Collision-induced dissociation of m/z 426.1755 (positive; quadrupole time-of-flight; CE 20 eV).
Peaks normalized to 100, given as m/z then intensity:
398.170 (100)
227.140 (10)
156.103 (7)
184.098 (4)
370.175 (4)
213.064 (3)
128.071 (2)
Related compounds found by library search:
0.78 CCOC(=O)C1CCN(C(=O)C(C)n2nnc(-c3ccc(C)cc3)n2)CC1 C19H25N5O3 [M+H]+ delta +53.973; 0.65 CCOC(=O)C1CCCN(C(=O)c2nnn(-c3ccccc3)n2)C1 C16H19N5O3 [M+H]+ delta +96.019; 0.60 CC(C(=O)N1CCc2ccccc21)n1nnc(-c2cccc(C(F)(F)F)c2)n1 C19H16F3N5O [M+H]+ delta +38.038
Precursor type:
[M+H]+
Molecular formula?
C19H22F3N5O3
Annotate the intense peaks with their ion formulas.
184.098 C9H14NO3+; 156.103 C8H14NO2+
Proper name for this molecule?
ethyl 1-(2-{5-[3-(trifluoromethyl)phenyl]-2H-1,2,3,4-tetrazol-2-yl}propanoyl)piperidine-4-carboxylate
Proposed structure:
CCOC(=O)C1CCN(C(=O)C(C)n2nnc(-c3cccc(C(F)(F)F)c3)n2)CC1
